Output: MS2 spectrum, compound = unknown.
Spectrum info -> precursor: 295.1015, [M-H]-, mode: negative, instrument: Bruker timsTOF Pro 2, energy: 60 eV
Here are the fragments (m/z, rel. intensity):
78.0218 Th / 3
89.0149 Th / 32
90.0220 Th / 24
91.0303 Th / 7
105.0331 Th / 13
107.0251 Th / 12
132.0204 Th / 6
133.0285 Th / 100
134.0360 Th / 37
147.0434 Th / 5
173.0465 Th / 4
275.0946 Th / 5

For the [M-H]- case the neutral comes to 295.1015 + 1.0073 = 296.1088 Da.
Candidate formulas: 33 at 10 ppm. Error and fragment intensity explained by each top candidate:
C14H18FN2O2P -0.7 ppm, 100%
C13H14F2N4O2 +1.0 ppm, 100%
C16H13FN4O +4.9 ppm, 100%
Although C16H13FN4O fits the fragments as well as C13H14F2N4O2 does, the formula is C13H14F2N4O2 (+1.0 ppm, RDBE 8).
Fragment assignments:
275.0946 C13H12FN4O2-, loss of hydrogen fluoride (FH)
173.0465 C8H5N4O-, loss of C5H8F2O
134.0360 C6H4N3O-, loss of C7H9F2NO
132.0204 C6H2N3O-, loss of C7H11F2NO
Our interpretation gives 5-[4-(difluoromethyl)piperidine-1-carbonyl]-1H,2H,3H-imidazo[4,5-b]pyridin-2-one (C13H14F2N4O2): O=C(c1ccc2[nH]c(=O)[nH]c2n1)N1CCC(C(F)F)CC1
